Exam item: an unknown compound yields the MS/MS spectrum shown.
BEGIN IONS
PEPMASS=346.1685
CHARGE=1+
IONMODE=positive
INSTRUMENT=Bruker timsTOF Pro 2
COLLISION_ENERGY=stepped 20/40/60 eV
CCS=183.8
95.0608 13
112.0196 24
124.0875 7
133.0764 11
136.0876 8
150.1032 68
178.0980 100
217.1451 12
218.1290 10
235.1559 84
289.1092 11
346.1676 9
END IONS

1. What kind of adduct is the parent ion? [M+H]+
2. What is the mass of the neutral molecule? 345.1601
3. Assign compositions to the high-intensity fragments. 235.1559 C12H19N4O+; 178.0980 C9H12N3O+; 112.0196 C5H3FNO+
4. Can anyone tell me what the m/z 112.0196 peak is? C5H3FNO+
5. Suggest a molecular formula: C17H20FN5O2
6. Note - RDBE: 10
7. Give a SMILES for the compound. Cn1nccc1C1C(NC(=O)c2cc(F)c[nH]2)CCC(=O)N1C1CC1
